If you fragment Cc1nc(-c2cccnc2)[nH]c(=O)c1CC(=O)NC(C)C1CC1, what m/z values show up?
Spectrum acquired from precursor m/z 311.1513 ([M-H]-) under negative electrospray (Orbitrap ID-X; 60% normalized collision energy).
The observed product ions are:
41.9981	9	CNO-
103.0297	2	C6H3N2-
158.0718	4	C9H8N3-
185.0589	3	C10H7N3O-
198.0666	100	C11H8N3O-
199.0747	3	C11H9N3O-
200.0822	87	C11H10N3O-
226.0616	28	C12H8N3O2-
